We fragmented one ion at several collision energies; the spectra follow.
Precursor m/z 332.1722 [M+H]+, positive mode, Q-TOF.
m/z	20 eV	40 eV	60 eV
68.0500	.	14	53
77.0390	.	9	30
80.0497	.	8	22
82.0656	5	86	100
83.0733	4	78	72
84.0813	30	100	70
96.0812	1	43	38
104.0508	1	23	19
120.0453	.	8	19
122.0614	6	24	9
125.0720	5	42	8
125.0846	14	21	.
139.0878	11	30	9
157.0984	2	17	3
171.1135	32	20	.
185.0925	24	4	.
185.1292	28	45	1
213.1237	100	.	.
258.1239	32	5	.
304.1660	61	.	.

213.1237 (C10H17N2O3+) dominates at low energy and 82.0656 (C5H8N+) at high energy.
1. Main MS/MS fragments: 213.1237 C10H17N2O3+; 185.1292 C9H17N2O2+; 185.0925 C8H13N2O3+; 171.1135 C8H15N2O2+; 157.0984 C7H13N2O2+; 139.0878 C7H11N2O+; 125.0720 C6H9N2O+; 122.0614 C7H8NO+
2. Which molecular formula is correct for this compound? C16H21N5O3
3. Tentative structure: CCOC(=O)NC1CCCN(C(=O)Cn2nnc3ccccc32)C1
